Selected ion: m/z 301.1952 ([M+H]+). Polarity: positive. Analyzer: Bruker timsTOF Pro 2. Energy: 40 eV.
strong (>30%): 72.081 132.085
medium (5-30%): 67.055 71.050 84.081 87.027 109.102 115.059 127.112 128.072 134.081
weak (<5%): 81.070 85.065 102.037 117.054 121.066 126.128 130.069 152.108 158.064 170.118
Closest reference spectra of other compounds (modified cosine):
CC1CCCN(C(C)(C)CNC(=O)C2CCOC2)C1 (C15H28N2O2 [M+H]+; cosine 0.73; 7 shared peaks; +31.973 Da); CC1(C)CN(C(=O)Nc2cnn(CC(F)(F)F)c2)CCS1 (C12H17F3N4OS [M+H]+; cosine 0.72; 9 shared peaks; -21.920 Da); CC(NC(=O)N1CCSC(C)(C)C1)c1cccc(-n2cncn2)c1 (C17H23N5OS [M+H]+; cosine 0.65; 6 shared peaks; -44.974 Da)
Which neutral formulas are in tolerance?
C15H28N2O2S (+2.6 ppm), C17H29ClO2 (+7.7 ppm), C8H25FN8OS (+7.7 ppm); 13 CHNOPSFCl formulas within 10 ppm
Write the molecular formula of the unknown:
C15H28N2O2S
Which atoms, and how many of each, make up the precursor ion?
C15H29N2O2S+
Main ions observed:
132.085 C6H14NS+, 127.112 C8H15O+, 115.059 C6H11S+, 109.102 C8H13+, 87.027 C4H7S+, 72.081 C4H10N+, 71.050 C4H7O+, 67.055 C5H7+
Which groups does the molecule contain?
urea; thioether
Suggested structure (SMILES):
CC(CCC1CCCO1)NC(=O)N1CCSC(C)(C)C1
Compound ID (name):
2,2-dimethyl-N-[4-(oxolan-2-yl)butan-2-yl]thiomorpholine-4-carboxamide
